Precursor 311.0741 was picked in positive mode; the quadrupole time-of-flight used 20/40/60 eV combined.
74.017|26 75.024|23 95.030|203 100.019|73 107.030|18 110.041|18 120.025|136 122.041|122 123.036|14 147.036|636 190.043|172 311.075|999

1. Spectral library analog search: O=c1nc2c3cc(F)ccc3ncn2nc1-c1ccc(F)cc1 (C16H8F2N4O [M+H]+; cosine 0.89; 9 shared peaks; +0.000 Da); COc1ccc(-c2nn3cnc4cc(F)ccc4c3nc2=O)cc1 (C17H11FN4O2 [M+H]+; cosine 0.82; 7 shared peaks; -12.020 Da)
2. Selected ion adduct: [M+H]+
3. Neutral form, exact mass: 310.0666
4. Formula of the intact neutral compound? C16H8F2N4O
5. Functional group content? benzene ring; pyrimidine; aryl fluoride
6. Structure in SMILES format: O=c1nc2c3ccc(F)cc3ncn2nc1-c1ccc(F)cc1
